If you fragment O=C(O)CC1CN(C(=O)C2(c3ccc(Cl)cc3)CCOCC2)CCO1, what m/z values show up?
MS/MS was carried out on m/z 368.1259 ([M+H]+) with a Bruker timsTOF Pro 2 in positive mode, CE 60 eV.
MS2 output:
77.039 (6, C6H5+), 102.048 (15, C8H6+), 103.055 (22, C8H7+), 115.055 (11, C9H7+), 116.062 (18, C9H8+), 125.016 (100, C7H6Cl+), 127.053 (5), 129.071 (34, C10H9+), 130.079 (48, C10H10+), 137.015 (78, C8H6Cl+), 139.031 (29, C8H8Cl+), 141.071 (12, C11H9+), 149.017 (6, C9H6Cl+), 150.025 (6, C9H7Cl+), 151.030 (22, C9H8Cl+), 165.047 (15, C10H10Cl+)
